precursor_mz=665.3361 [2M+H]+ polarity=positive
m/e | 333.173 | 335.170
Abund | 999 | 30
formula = C17H21FN4O2
fragments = 333.173 C17H22FN4O2+
instrument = Bruker timsTOF Pro 2
collision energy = 20 eV
ccs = 254.2
